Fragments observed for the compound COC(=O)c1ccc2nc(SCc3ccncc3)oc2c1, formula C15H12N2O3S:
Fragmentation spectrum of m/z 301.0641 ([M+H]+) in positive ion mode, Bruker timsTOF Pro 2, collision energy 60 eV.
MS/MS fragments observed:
80.0498 = 62; 92.0496 = 7; 93.0576 = 29;
104.0497 = 10; 124.0219 = 22; 154.0654 = 7;
179.0602 = 5; 180.0684 = 4; 181.0765 = 100;
208.0633 = 8; 209.0712 = 16; 267.0768 = 14
CCS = 177.8
